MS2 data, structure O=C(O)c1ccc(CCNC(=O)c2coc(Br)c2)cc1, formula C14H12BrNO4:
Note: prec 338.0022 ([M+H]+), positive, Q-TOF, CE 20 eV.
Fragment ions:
Dominant, 30-100%	319.9922 131.0497
Intermediate, 5-30%	338.0027 172.9238
Minor, 0-5%	149.0603 103.0556
CCS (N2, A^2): 170.5
